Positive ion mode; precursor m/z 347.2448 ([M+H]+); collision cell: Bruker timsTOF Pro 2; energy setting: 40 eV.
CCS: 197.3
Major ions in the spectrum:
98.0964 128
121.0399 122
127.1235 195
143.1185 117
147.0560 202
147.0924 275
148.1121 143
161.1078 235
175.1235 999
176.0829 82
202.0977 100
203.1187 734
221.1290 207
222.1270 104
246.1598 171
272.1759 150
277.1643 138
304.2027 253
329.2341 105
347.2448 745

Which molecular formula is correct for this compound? C19H30N4O2
Anyone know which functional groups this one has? amide; alcohol; tertiary amine; aniline nitrogen; pyridine; piperidine; piperazine
Annotation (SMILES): CC(O)CN1CCN(C(=O)c2ccnc(N3CCCCC3C)c2)CC1
